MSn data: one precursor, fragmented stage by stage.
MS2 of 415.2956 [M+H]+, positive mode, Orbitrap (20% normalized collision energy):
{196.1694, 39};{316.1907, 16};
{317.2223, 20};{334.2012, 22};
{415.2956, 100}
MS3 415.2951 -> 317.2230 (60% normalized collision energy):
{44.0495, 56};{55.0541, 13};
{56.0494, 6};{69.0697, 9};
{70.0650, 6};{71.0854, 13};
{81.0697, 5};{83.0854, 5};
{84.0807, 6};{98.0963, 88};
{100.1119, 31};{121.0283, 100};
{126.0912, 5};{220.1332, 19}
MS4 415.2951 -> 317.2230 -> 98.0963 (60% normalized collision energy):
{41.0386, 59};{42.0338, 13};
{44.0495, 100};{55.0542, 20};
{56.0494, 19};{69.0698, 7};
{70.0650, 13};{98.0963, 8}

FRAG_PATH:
C25H39N2O3+ -(C6H10O)-> C19H29N2O2+ -(C13H17NO2)-> C6H12N+
1. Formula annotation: C25H38N2O3
2. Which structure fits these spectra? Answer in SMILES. CCC(CC)C(=O)N1CCCC(COc2ccc(C(=O)N3CCC(C)CC3)cc2)C1
3. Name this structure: 2-ETHYL-1-(3-{[4-(4-METHYLPIPERIDINE-1-CARBONYL)PHENOXY]METHYL}PIPERIDIN-1-YL)BUTAN-1-ONE
